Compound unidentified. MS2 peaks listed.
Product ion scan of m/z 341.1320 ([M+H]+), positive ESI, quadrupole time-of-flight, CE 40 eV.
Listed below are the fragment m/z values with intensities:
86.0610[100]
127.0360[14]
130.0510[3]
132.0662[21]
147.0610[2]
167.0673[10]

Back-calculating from [M+H]+, 341.1320 - 1.0073 yields a neutral mass of 340.1247 Da.
Taking C16H18F2N2O4 from the 68 candidates at 10 ppm (+3.7 ppm error, RDBE 8).
My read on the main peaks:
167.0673 C10H9F2+, loss of C6H10N2O4
132.0662 C5H10NO3+, loss of C11H9F2NO
127.0360 C7H5F2+, loss of C9H14N2O4
86.0610 C4H8NO+, loss of C12H11F2NO3
Substructures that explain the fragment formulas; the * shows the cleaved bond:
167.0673 *C1CC(c2cc(F)cc(F)c2)C1
132.0662 *N1CCOC(C(=O)O)C1
127.0360 *C(*)c1cc(F)cc(F)c1
86.0610 *C1CN(*)CCO1
The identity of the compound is O=C(O)C1CN(C(=O)NC2CC(c3cc(F)cc(F)c3)C2)CCO1, formula C16H18F2N2O4.
